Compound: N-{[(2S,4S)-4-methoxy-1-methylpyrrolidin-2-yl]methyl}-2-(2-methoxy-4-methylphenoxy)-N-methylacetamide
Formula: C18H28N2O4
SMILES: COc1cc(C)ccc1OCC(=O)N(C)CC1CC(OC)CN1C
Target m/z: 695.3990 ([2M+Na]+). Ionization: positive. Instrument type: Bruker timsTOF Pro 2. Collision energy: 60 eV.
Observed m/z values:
m/z              intensità [%]    assegnazione
==================================================
96.0433          4                C5H6NO+
128.1080         7                C7H14NO+
136.0751         4                C8H10NO+
150.0896         10               C7H13NNaO+
181.1315         29               C8H18N2NaO+
191.1166         19               C9H16N2NaO+
199.1452         100
221.1274         48               C12H17N2O2+
359.1952         66               C18H28N2NaO4+
